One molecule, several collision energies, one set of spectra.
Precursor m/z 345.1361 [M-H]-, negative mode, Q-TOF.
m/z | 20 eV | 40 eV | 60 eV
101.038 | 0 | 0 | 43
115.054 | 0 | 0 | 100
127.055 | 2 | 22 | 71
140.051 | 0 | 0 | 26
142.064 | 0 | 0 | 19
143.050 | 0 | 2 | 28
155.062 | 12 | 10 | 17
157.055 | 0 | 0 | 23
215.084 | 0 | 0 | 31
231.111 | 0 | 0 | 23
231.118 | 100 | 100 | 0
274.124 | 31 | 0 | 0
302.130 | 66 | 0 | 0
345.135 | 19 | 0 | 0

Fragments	302.130 C19H16N3O-; 155.062 C10H7N2-; 140.051 C10H6N-; 115.054 C9H7-; 101.038 C8H5-
Formula	C20H18N4O2
Smiles	CC(NC(=O)c1cnnc(-c2ccccc2)c1)(C(N)=O)c1ccccc1
